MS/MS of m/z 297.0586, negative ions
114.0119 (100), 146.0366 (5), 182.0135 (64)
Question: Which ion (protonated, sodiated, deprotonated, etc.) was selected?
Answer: [M-H]-
Question: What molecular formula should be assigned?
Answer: C12H15ClN4OS
Question: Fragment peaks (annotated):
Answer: 114.0119 C5H5ClN-
Question: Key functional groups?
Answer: amide, aryl chloride
Question: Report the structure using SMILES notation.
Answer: CC(C)Cc1nnc(NC(=O)c2cc(Cl)cn2C)s1
Question: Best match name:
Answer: 4-chloro-1-methyl-N-[5-(2-methylpropyl)-1,3,4-thiadiazol-2-yl]-1H-pyrrole-2-carboxamide
Question: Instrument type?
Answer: Bruker timsTOF Pro 2
Question: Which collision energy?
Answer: 60 eV
Question: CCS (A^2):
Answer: 172.7
